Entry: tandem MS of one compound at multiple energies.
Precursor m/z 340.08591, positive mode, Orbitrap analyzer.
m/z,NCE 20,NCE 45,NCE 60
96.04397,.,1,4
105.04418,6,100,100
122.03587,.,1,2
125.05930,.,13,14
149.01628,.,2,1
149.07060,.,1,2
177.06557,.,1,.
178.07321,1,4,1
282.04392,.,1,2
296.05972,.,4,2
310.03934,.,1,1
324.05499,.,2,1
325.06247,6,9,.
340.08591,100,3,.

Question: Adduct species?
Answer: [M+H]+
Question: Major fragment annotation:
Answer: 125.05930 C7H9O2+
Question: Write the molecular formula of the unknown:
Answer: C16H13N5O2S
Question: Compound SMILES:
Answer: COc1cc(OC)cc(-c2nn3c(-c4ccccn4)nnc3s2)c1
